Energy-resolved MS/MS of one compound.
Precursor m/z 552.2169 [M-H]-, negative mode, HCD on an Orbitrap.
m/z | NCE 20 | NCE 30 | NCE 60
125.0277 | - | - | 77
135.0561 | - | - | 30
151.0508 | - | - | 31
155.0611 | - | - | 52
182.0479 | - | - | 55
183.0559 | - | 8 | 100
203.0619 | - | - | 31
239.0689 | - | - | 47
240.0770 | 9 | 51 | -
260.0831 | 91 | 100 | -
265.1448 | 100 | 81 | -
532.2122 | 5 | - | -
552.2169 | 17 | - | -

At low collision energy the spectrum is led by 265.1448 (C16H17N4-); at high energy, 183.0559 (C11H7N2O-) takes over.
- What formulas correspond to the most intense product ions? 265.1448 C16H17N4-, 260.0831 C16H10N3O-, 240.0770 C13H10N3O2-, 183.0559 C11H7N2O-, 151.0508 C7H7N2O2-, 135.0561 C7H7N2O-
- Which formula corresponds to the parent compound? C30H28FN7O3
- Which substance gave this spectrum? Rebastinib
- Enter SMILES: c1c(Oc2ccnc(C(=O)NC)c2)ccc(NC(=O)Nc2cc(C(C)(C)C)nn2-c2ccc3ncccc3c2)c1F
